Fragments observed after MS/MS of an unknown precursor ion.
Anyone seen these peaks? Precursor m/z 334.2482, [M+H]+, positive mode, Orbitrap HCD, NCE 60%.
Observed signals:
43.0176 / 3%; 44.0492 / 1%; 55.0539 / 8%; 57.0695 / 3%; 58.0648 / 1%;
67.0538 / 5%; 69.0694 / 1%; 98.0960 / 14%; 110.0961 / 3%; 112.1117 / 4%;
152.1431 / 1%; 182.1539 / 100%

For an [M+H]+ ion, the uncharged species has mass 334.2482 - 1.0073 = 333.2409 Da.
How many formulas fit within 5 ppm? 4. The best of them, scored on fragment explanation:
C14H32ClN7 +0.5 ppm, 29%
C19H31N3O2 -2.1 ppm, 100%
C12H28FN9O +2.5 ppm, 100%
Parsimony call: C19H31N3O2 (-2.1 ppm, RDBE 6) beats C12H28FN9O, which covers the fragments equally but needs more heteroatom kinds.
Major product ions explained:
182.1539 C11H20NO+, loss of C8H12N2O
112.1117 C7H14N+, loss of C12H18N2O2
110.0961 C7H12N+, loss of C12H20N2O2
98.0960 C6H12N+, loss of C13H20N2O2
67.0538 C5H7+, loss of C14H25N3O2
57.0695 C4H9+, loss of C15H23N3O2; butyl cation
55.0539 C4H7+, loss of C15H25N3O2
Substructures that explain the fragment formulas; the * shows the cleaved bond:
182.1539 *CC1CCN(CC2CCOC2)CC1
112.1117 *CC1CCN(C*)CC1
110.0961 *CC1CCN(C*)CC1
57.0695 *C(C)(C)C
Record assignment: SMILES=CC(C)(C)c1ccc(OCC2CCN(CC3CCOC3)CC2)nn1; formula=C19H31N3O2
